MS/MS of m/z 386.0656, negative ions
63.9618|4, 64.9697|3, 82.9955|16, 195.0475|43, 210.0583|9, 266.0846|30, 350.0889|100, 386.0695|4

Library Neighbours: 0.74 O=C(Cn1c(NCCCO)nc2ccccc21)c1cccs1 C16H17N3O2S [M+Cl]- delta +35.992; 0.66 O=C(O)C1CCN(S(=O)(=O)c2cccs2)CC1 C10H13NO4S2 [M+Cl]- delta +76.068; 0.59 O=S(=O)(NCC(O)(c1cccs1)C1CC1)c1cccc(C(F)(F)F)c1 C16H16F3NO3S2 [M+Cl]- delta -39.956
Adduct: [M+Cl]-
Candidate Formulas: C17H21NO3S2 (-0.2 ppm), C11H14N9O3P (+1.4 ppm), C10H15F6N5S (+2.7 ppm), C10H24ClFN3O3PS (+3.8 ppm); 46 CHNOPSFCl formulas within 5 ppm
Formula: C17H21NO3S2
Rdbe: 8
Smiles: c1cc2c(cc1S(=O)(=O)NCC(C)(O)c1cccs1)CCCC2
Instrument: Orbitrap ID-X
Collision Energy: merged NCE 15/20/60
